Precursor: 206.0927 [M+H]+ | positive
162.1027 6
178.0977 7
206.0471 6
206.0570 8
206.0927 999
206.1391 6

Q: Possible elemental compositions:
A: C10H11N3O2 (+1.4 ppm), C7H12FN3O3 (-4.1 ppm)
Q: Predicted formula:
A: C10H11N3O2
Q: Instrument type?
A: Orbitrap ID-X
Q: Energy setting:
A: 20% (normalized)
